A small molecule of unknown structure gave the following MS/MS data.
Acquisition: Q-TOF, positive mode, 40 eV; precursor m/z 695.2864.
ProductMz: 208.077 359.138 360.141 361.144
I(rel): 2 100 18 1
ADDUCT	[2M+Na]+
NEUTRAL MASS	336.1485
PRECURSOR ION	C34H42F2N4NaO8+
FORMULA	C17H21FN2O4
RDBE	8
GROUPS	carboxylic acid; amide; benzene ring; piperidine; aryl fluoride
SMILES	CN(CC(=O)N1CCCC(C(=O)O)C1)C(=O)Cc1cccc(F)c1
